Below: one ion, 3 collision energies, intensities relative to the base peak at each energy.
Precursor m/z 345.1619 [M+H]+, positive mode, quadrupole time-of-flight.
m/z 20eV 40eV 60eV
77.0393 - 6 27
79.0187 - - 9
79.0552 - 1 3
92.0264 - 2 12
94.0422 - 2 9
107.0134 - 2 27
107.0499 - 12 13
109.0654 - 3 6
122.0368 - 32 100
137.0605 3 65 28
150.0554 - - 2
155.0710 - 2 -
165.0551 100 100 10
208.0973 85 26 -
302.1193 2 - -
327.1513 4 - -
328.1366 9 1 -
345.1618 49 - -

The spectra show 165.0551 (C9H9O3+) as the strongest signal at low energy, with 122.0368 (C7H6O2+) taking its place at high energy.
Note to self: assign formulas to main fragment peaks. 208.0973 C11H14NO3+, 165.0551 C9H9O3+, 122.0368 C7H6O2+. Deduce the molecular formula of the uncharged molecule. C19H21FN2O3. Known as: 1-(3,5-dimethoxybenzoyl)-2-(3-fluorophenyl)piperazine. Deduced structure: COc1cc(OC)cc(C(=O)N2CCNCC2c2cccc(F)c2)c1.
